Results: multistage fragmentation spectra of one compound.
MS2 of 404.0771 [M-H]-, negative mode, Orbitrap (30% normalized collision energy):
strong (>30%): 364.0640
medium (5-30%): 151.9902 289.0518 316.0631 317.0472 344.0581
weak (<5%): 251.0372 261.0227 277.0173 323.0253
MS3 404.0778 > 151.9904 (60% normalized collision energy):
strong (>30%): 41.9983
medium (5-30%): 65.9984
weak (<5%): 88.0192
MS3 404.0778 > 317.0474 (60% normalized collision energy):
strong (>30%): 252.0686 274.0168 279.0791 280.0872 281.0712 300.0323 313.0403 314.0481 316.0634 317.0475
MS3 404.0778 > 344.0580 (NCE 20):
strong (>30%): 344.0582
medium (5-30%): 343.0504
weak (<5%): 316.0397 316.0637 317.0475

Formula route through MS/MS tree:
C20H14ClF3N3O- -(C13H11F3N2)-> C7H3ClNO-
C20H14ClF3N3O- -(CH4F3N)-> C19H10ClN2O-
C20H14ClF3N3O- -(F3H3)-> C20H11ClN3O-
- What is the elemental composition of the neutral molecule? C20H15ClF3N3O
- Structure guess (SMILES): c1cc(C2(C3CC3)c3cc(Cl)ccc3NC(=O)N2CC(F)(F)F)ccc1C#N
